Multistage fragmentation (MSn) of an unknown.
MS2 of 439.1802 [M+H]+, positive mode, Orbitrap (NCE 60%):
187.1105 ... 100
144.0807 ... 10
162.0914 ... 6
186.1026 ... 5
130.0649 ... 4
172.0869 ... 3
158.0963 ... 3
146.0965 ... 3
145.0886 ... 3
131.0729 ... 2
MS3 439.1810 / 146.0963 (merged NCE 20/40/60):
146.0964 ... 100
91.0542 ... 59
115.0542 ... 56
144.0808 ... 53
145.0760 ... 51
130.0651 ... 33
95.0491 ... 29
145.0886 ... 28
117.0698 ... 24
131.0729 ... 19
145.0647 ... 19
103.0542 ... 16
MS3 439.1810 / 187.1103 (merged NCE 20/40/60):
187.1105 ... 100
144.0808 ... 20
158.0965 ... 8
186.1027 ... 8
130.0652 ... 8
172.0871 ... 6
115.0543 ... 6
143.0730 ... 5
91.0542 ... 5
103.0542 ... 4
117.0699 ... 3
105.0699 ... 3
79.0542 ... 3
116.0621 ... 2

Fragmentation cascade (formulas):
C23H27N4O3S+, minus C13H15N3O3S gives C10H12N+
C23H27N4O3S+, minus C12H14NO3S gives C11H13N3+
Formula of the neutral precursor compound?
C23H26N4O3S
SMILES:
CC(=O)N1CCc2ccc(S(=O)(=O)Nc3cc(-c4cc(C)cc(C)c4)[nH]n3)cc2CC1
